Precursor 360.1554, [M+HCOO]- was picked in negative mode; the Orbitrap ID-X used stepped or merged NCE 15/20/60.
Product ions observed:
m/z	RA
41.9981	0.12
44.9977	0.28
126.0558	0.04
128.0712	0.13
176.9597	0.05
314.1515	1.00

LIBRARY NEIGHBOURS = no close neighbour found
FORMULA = C17H21N3O3
FRAGMENTS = 314.1515 C17H20N3O3-; 128.0712 C6H10NO2-; 126.0558 C6H8NO2-; 41.9981 CNO-
NEUTRAL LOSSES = CH2O2 (formic acid from the adduct) to 314.1515
DIAGNOSTIC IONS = 41.9981 = cyanate
SMILES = COc1ccc2ccc(NCC3(C(N)=O)CCOCC3)nc2c1
